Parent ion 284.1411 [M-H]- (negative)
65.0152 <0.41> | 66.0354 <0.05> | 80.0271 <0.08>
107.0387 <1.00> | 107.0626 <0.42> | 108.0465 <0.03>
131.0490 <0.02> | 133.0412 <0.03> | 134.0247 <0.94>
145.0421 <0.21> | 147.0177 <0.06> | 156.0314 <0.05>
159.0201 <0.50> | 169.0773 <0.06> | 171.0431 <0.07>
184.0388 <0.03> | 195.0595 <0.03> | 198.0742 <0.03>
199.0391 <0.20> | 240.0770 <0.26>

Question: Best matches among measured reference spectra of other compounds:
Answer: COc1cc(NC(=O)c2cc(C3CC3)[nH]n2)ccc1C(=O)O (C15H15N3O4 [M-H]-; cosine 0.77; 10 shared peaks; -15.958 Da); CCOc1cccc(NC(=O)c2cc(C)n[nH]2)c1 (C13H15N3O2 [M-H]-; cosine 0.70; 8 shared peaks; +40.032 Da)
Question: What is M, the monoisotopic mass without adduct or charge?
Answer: 285.1477
Question: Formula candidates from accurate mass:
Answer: C10H25Cl2N5 (-1.1 ppm), C16H19N3O2 (+2.3 ppm), C13H23ClF3N (+4.4 ppm), C8H23N5O4S (+4.6 ppm), C12H25ClFNO3 (-8.1 ppm); 21 CHNOPSFCl formulas within 10 ppm
Question: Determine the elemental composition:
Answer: C16H19N3O2
Question: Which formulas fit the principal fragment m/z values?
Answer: 240.0770 C13H10N3O2-; 199.0391 C10H5N3O2-; 134.0247 C7H4NO2-; 133.0412 C7H5N2O-; 107.0626 C6H7N2-; 107.0387 C6H5NO-; 80.0271 C3H2N3-; 65.0152 C3HN2-
Question: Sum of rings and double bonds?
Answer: 9
Question: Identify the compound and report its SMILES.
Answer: CCCOc1cccc(NC(=O)c2cc(C3CC3)[nH]n2)c1
Question: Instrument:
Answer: Bruker timsTOF Pro 2
Question: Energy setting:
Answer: 60 eV
Question: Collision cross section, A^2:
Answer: 180.2
